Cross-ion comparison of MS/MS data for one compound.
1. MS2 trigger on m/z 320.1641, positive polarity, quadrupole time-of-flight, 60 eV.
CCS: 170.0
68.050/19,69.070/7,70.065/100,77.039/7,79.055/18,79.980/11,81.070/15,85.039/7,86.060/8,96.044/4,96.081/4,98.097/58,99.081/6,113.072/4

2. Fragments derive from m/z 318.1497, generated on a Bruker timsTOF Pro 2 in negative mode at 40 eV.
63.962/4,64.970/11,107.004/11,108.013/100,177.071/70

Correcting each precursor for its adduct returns 319.1568 from 320.1641 as [M+H]+, 319.1570 from 318.1497 as [M-H]-.
Q: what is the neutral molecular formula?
C13H25N3O4S
Note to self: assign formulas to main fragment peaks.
from the [M+H]+ precursor, 98.097 C6H12N+, 81.070 C6H9+, 79.055 C6H7+, 70.065 C4H8N+, 68.050 C4H6N+
Q: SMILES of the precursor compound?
CCNS(=O)(=O)C1CCN(C(=O)NCCC2CCOC2)C1
